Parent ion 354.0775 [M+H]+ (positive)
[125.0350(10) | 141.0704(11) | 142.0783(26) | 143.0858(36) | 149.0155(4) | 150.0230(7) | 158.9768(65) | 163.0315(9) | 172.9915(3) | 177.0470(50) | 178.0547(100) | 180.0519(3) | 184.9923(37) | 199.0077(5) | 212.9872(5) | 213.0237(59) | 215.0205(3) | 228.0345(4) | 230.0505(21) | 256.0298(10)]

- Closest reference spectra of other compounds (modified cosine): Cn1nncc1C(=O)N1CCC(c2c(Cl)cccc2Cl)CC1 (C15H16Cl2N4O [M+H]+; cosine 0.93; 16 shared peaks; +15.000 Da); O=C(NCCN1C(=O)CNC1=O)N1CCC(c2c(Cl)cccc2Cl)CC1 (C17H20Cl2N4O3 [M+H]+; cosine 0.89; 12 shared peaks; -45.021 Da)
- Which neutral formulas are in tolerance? C9H17Cl2N9S (-0.7 ppm), C16H17Cl2N3O2 (+1.3 ppm), C20H16FNS2 (-1.7 ppm), C11H16F5NO4S (-5.1 ppm); 119 CHNOPSFCl formulas within 10 ppm
- Chemical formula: C16H17Cl2N3O2
- Formula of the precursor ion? C16H18Cl2N3O2+
- Which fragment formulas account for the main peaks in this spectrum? 213.0237 C11H11Cl2+; 184.9923 C9H7Cl2+; 178.0547 C11H11Cl+; 177.0470 C11H10Cl+; 158.9768 C7H5Cl2+
- Elucidated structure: Cc1nnc(CC(=O)N2CCC(c3c(Cl)cccc3Cl)CC2)o1
- MS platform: Bruker timsTOF Pro 2
- Energy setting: 40 eV
- Collision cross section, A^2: 183.2
